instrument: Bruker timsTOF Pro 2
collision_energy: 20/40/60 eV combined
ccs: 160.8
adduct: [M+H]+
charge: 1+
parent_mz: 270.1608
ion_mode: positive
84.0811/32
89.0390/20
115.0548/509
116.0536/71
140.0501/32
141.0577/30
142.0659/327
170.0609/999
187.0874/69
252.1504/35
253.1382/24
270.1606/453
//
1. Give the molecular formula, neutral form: C16H19N3O
2. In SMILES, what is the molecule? Cc1ccc2cccc(C(=O)N3CCCC(N)C3)c2n1
3. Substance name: 1-(2-methylquinoline-8-carbonyl)piperidin-3-amine
